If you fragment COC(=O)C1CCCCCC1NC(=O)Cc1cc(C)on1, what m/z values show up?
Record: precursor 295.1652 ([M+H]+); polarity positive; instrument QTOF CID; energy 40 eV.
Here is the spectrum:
67.055 15
93.070 8
95.086 100
96.045 8
123.056 5
123.081 37
124.040 7
140.107 5
Ion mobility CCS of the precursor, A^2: 167.0
